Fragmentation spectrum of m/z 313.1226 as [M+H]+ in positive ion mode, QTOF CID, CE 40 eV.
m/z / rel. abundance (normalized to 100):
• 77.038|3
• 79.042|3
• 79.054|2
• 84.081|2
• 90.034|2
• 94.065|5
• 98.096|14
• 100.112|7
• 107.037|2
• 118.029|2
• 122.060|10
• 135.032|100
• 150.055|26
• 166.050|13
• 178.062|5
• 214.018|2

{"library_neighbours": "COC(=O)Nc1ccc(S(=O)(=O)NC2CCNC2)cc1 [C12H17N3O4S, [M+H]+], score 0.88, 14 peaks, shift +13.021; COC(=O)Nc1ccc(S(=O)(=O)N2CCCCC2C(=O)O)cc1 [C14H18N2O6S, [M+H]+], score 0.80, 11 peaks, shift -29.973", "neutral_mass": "312.1144", "formula": "C14H20N2O4S", "fragments": "150.055 C8H8NO2+, 135.032 C7H5NO2+, 122.060 C7H8NO+, 100.112 C6H14N+, 98.096 C6H12N+, 94.065 C6H8N+", "diagnostic_ions": "84.081 = tetrahydropyridinium (piperidine type); 77.038 = phenyl", "smiles": "COC(=O)Nc1ccc(S(=O)(=O)N2CCC(C)CC2)cc1"}
